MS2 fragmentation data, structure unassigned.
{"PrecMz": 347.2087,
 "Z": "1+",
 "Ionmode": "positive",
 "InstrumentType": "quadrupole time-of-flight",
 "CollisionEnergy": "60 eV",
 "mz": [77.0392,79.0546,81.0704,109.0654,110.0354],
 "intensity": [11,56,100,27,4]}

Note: [M+H]+ assumed; M = 347.2087 - 1.0073 = 346.2014 Da.
27 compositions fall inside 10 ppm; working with C18H26N4O3 (+2.7 ppm; RDBE 8).
Peak-by-peak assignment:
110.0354 C4H4N3O+, loss of C14H23NO2
109.0654 C7H9O+, loss of C11H18N4O2
81.0704 C6H9+, loss of C12H18N4O3
79.0546 C6H7+, loss of C12H20N4O3
77.0392 C6H5+, loss of C12H22N4O3
Substructures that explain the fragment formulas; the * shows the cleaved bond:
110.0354 *C(=O)c1c[nH]n(*)c1=N
109.0654 *C(=O)C1=CCCCC1
81.0704 *C1=CCCCC1
79.0546 *C1=CCCCC1
Identified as CCOC(=O)c1c[nH]n(C2CCN(C(=O)C3=CCCCC3)CC2)c1=N (molecular formula C18H26N4O3).
